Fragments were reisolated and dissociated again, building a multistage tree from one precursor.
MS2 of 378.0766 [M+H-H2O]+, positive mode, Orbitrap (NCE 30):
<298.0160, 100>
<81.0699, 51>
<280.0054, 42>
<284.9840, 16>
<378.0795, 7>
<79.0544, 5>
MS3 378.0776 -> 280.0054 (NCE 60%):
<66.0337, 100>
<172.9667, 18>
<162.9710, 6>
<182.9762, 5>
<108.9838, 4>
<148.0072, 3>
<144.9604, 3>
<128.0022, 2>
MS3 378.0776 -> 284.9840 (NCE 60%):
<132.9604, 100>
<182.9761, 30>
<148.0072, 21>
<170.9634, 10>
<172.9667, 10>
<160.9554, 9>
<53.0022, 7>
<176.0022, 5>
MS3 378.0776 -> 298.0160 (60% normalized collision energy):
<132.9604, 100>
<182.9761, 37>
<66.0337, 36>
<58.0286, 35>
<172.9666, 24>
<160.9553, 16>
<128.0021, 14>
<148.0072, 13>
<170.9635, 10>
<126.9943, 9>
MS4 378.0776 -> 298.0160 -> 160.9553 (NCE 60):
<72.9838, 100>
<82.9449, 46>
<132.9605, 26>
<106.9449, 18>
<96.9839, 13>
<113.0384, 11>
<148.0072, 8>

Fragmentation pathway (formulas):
C18H18Cl2N3O2+ -(C6H10O)-> C12H8Cl2N3O+
C18H18Cl2N3O2+ -(C4H13O2)-> C14H5Cl2N3+
FORMULA	C18H19Cl2N3O3
SMILES	CN(CC1(O)CCCC1)C(=O)c1ccc(Oc2cccc(Cl)c2Cl)nn1
